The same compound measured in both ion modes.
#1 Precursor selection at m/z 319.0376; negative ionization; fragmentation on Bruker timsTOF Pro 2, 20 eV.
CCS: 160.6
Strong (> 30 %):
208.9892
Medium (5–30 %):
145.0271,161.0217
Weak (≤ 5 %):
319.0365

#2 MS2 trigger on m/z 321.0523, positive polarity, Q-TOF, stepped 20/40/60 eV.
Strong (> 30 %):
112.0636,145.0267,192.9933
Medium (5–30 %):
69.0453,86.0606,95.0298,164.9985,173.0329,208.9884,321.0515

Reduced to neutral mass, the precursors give 320.0449 from 319.0376 as [M-H]-; 320.0450 from 321.0523 as [M+H]+.
Q: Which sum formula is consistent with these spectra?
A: C12H11F3N2O3S
Q: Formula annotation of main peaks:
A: from the [M+H]+ precursor, 208.9884 C7H4F3O2S+, 192.9933 C7H4F3OS+, 145.0267 C7H4F3+, 112.0636 C5H8N2O+, 69.0453 C3H5N2+
Q: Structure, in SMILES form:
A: c1cc(S(=O)(=O)Nc2c(C)noc2C)ccc1C(F)(F)F
